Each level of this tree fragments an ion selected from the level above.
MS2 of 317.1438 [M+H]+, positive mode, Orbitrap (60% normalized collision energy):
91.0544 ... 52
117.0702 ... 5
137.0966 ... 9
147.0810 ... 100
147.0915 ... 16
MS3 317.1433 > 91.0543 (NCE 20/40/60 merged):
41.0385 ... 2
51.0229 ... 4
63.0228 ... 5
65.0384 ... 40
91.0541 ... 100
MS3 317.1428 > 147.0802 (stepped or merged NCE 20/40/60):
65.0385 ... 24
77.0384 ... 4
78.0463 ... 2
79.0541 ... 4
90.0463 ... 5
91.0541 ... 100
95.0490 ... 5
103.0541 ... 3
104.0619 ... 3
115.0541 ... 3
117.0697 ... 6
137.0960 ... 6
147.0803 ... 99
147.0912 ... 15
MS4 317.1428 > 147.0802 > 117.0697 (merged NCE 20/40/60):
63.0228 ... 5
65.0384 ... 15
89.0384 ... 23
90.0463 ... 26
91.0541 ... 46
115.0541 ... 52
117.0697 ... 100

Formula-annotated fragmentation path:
C16H21N4OS+ -(C9H14N4OS)-> C7H7+
C16H21N4OS+ -(C6H10N4S)-> C10H11O+ -(CH2O)-> C9H9+
Question: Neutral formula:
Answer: C16H20N4OS
Question: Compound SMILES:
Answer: CCCc1ccc(C(=O)N2CCN(c3cnsn3)CC2)cc1
